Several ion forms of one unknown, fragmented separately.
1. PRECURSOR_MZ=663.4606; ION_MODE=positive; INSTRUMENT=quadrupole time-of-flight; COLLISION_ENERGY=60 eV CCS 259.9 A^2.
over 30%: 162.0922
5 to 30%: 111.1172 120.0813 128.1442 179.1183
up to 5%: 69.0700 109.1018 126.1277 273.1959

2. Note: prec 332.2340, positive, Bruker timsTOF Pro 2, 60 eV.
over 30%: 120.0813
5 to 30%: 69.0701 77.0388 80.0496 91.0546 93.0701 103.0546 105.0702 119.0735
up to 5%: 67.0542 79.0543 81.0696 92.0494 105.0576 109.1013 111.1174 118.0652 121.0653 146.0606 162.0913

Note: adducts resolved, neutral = 331.2267 from 663.4606 as [2M+H]+, 331.2267 from 332.2340 as [M+H]+.
{"formula": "C19H29N3O2", "fragments": "from the [2M+H]+ precursor, 179.1183 C10H15N2O+; 162.0922 C10H12NO+; 128.1442 C8H18N+; 120.0813 C8H10N+; 111.1172 C8H15+", "smiles": "CC(=O)NCc1cccc(CNC(=O)NCC2CCC(C)CC2)c1"}
